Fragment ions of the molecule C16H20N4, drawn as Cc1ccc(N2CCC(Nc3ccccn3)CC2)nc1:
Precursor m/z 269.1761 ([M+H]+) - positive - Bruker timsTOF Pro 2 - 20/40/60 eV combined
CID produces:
Peak m/z | Relative intensity | Ion
--- | --- | ---
65.0391 | 3 | C5H5+
92.0497 | 29 | C6H6N+
94.0658 | 2 | C6H8N+
121.0765 | 100 | C7H9N2+
133.0760 | 4 | C8H9N2+
147.0921 | 14 | C9H11N2+
159.0923 | 3 | C10H11N2+
160.0995 | 2 | C10H12N2+
175.1234 | 71 | C11H15N2+
269.1761 | 22 | C16H21N4+
Collision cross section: 162.3
